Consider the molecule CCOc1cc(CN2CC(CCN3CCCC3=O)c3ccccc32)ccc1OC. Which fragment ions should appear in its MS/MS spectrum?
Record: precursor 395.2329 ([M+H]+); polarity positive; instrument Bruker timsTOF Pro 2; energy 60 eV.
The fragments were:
- + (up to 5%): 109.0652 [C7H9O+]
- ++ (5 to 30%): 94.0417 [C6H6O+], 122.0366 [C7H6O2+], 165.0912 [C10H13O2+]
- +++ (over 30%): 137.0601 [C8H9O2+]
CCS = 195.8
